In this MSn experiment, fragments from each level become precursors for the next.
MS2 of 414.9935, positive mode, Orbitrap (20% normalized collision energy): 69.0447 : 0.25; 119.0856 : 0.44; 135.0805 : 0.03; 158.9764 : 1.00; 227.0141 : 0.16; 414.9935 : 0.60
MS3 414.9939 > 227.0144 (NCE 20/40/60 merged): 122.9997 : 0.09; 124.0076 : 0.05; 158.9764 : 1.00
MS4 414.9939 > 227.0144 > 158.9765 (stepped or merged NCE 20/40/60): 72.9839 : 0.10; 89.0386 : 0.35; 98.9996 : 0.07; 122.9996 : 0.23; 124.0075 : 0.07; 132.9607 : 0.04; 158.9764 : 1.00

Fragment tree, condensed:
C18H15Cl4N2O+ -(C8H6Cl2O)-> C10H9Cl2N2+ -(C3H4N2)-> C7H5Cl2+
ADDUCT: [M+H]+
FORMULA: C18H14Cl4N2O
CLASS: Benzene and substituted derivatives / Benzylethers
NAME: Isoconazole
SMILES: Clc1cccc(Cl)c1COC(Cn1ccnc1)c1ccc(Cl)cc1Cl
